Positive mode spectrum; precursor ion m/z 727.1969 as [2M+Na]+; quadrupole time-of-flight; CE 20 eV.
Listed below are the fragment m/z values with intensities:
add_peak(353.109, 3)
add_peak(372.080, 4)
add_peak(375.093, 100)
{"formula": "C17H15F3N2O3"}
